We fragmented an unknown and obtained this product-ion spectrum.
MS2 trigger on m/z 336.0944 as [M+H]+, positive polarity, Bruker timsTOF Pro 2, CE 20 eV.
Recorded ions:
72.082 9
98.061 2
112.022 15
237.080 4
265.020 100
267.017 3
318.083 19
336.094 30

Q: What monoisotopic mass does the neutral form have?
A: 335.0859
Q: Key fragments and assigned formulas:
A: 318.083 C16H17ClN3S+; 265.020 C12H10ClN2OS+; 237.080 C12H14ClN2O+; 112.022 C5H6NS+; 72.082 C4H10N+
Q: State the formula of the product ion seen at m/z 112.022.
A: C5H6NS+
Q: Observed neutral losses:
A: H2O (water) to 318.083; C4H9N (pyrrolidine) to 265.020
Q: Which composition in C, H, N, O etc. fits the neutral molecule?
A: C16H18ClN3OS
Q: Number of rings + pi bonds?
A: 9
Q: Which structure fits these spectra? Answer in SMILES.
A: n1c(C)csc1CNc1ccc(Cl)cc1C(=O)N1CCCC1
